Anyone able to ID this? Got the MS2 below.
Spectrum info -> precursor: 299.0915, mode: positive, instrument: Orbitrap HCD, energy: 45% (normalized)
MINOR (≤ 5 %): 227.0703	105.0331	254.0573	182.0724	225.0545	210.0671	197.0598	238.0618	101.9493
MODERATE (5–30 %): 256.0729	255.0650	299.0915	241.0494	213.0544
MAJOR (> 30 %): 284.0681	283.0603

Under [M+H]+, neutral M equals 299.0915 - 1.0073 = 298.0842 Da.
Candidates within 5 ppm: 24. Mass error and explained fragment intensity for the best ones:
C8H16FN4O5P 0.0 ppm, 98%
C17H14O5 +0.3 ppm, 98%
C9H16ClFN4O4 -0.6 ppm, 98%
Coverage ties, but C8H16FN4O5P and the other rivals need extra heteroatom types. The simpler C17H14O5 is right (+0.3 ppm; RDBE 11).
Formulas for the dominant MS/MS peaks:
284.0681 C16H12O5+, loss of a methyl radical (CH3)
283.0603 C16H11O5+, loss of CH4
256.0729 C15H12O4+, loss of C2H3O
255.0650 C15H11O4+, loss of C2H4O
241.0494 C14H9O4+, loss of C3H6O
Taken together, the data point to 5-Hydroxy-3,7-dimethoxyflavone (C17H14O5; COc1cc(O)c2c(=O)c(OC)c(-c3ccccc3)oc2c1).
Classification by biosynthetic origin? Shikimates and Phenylpropanoids / Flavonoids
